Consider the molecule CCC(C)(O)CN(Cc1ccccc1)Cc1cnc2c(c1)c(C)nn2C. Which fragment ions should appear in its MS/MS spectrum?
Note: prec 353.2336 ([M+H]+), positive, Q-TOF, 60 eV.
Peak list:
intense (>30%): 160.088. moderate (5-30%): 118.054; 131.062; 132.069; 145.064; 159.080. faint (<5%): 92.050; 106.066; 119.060; 133.076; 144.057.
Ion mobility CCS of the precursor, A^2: 187.8
